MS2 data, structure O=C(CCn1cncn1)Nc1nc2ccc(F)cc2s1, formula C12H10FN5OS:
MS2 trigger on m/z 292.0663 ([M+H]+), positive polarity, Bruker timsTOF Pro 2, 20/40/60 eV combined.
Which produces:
S (> 30 %): 223.034 169.023. M (5–30 %): 181.023 124.051 195.003 127.001 154.012 225.031 70.040 167.991 142.012. W (≤ 5 %): 292.067.
